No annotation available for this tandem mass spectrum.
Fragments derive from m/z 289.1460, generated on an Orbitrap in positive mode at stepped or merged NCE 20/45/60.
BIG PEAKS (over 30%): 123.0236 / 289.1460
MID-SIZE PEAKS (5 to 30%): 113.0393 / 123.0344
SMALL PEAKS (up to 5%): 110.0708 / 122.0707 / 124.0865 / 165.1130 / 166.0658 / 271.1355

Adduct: [M+H]+
What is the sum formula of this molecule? C15H17FN4O
Which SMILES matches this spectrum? Cn1ccnc1N1CCN(C(=O)c2ccc(F)cc2)CC1
